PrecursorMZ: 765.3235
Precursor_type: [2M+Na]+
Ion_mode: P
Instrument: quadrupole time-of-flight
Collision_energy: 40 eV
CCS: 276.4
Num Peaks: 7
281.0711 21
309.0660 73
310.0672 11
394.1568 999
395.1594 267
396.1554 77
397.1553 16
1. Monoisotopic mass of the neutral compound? 371.1667
2. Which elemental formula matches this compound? C20H25N3O2S
3. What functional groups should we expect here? amide; benzene ring; piperidine; thiazole
4. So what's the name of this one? 2,5-dimethyl-N-[1-oxo-3-phenyl-1-(piperidin-1-yl)propan-2-yl]-1,3-thiazole-4-carboxamide
5. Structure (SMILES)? c1(C)sc(C)nc1C(=O)NC(Cc1ccccc1)C(=O)N1CCCCC1
